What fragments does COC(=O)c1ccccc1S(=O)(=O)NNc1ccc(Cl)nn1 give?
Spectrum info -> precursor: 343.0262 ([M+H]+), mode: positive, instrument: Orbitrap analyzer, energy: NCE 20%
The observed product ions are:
peakList = [
    (87.9947, 29),
    (143.0118, 999, "C4H4ClN4+"),
    (144.0196, 233),
    (183.0110, 473, "C8H7O3S+"),
    (199.0058, 299),
    (311.0002, 107, "C11H8ClN4O3S+"),
    (343.0259, 104, "C12H12ClN4O4S+")
]
